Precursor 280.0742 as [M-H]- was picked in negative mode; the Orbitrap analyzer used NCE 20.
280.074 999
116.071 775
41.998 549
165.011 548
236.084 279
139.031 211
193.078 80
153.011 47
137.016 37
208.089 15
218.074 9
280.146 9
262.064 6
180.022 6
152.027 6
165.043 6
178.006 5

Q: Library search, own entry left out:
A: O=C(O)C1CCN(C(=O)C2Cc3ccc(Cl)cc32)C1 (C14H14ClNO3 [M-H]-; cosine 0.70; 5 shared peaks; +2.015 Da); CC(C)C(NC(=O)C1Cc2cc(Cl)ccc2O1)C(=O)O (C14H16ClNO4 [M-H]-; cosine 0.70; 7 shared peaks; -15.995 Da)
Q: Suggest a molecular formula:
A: C14H16ClNO3
Q: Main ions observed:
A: 165.011 C9H6ClO-, 116.071 C5H10NO2-, 41.998 CNO-
Q: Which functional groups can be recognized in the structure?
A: carboxylic acid, amide, benzene ring, aryl chloride
Q: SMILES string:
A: CC(C)C(NC(=O)C1Cc2ccc(Cl)cc21)C(=O)O
